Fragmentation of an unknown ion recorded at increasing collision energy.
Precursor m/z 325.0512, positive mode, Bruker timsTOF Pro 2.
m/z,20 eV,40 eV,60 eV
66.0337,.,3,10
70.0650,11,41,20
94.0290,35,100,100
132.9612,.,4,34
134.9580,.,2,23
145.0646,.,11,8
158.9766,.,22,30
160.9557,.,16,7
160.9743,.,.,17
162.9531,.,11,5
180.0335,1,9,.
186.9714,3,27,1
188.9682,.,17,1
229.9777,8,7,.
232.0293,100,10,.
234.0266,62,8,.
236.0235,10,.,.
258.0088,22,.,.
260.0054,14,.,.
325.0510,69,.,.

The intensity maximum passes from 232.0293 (C10H12Cl2NO+) at low energy to 94.0290 (C5H4NO+) at high energy.
State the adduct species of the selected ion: [M+H]+. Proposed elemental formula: C15H14Cl2N2O2. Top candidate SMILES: O=C(c1ccc[nH]1)N1CCC(Oc2ccc(Cl)c(Cl)c2)C1.
